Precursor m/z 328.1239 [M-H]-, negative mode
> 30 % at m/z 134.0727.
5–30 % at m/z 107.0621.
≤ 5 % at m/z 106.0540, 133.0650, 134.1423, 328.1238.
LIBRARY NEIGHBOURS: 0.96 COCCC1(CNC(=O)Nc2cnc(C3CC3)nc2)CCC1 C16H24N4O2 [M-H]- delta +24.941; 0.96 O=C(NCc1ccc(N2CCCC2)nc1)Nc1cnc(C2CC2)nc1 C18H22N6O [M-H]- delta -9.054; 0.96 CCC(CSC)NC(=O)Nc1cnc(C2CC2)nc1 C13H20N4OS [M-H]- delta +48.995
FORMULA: C16H19N5OS
FRAGMENTS: 134.0727 C7H8N3-, 107.0621 C6H7N2-
SMILES: O=C(Nc1cnc(C2CC2)nc1)NC1(c2nccs2)CCCC1
NAME: 1-(2-cyclopropylpyrimidin-5-yl)-3-[1-(1,3-thiazol-2-yl)cyclopentyl]urea
INSTRUMENT: Bruker timsTOF Pro 2
COLLISION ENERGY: 20/40/60 eV combined
CCS: 185.3
